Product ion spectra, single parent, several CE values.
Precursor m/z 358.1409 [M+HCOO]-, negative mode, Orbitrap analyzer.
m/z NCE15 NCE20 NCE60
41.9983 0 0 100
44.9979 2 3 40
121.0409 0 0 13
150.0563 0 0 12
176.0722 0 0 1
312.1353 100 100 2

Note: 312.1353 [C17H18N3O3-] is the top peak at low CE, replaced by 41.9983 [CNO-] once the energy is high.
MS2 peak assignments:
312.1353 C17H18N3O3-; 150.0563 C8H8NO2-; 121.0409 C6H5N2O-; 41.9983 CNO-
Elemental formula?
C17H19N3O3
Identity:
N-{3-[(3-methoxybenzoyl)amino]propyl}isonicotinamide
Proposed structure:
O=C(NCCCNC(=O)c1ccncc1)c1cccc(OC)c1
